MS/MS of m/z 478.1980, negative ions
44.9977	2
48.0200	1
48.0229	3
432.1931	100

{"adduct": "[M+HCOO]-", "neutral_mass": "433.2002", "formula": "C25H27N3O4", "fragments": "432.1931 C25H26N3O4-", "neutral_losses": "CH2O2 (formic acid from the adduct) to 432.1931", "smiles": "CC1Cc2cc(-c3ccc(CNC(=O)C4CCC5(CC4)NC(=O)NC5=O)cc3)ccc2O1", "instrument": "Orbitrap ID-X", "collision_energy": "NCE 15"}
